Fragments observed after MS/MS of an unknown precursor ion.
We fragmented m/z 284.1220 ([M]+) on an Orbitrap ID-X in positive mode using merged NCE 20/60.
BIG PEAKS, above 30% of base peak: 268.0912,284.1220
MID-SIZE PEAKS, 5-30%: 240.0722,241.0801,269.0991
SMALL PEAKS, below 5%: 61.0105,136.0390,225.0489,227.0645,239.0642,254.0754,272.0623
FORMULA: C16H18N3S+
SMILES: CN(C)c1ccc2nc3ccc(=[N+](C)C)cc-3sc2c1
NAME: 3-N,3-N,7-N,7-N-tetramethylphenothiazin-5-ium-3,7-diamine
